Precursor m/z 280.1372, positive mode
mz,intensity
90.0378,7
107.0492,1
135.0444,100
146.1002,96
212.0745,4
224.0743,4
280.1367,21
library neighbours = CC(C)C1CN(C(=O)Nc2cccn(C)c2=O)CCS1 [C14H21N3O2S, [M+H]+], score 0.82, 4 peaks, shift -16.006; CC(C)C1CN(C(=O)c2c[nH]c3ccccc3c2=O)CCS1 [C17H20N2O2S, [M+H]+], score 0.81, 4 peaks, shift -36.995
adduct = [M+H]+
neutral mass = 279.1293
candidate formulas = C15H21NO2S (+2.2 ppm), C10H16F3N5O (-2.8 ppm), C12H19F2NO4 (+6.1 ppm), C11H21NO7 (-6.7 ppm); 13 CHNOPSFCl formulas within 10 ppm
formula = C15H21NO2S
precursor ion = C15H22NO2S+
fragments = 224.0743 C11H14NO2S+; 212.0745 C10H14NO2S+; 146.1002 C7H16NS+; 135.0444 C8H7O2+; 90.0378 C3H8NS+
smiles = S1CCN(C(=O)c2cc(C)ccc2O)CCC1(C)C
name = 2-(7,7-dimethyl-1,4-thiazepane-4-carbonyl)-4-methylphenol
instrument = Bruker timsTOF Pro 2
collision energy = 20 eV
ccs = 164.9
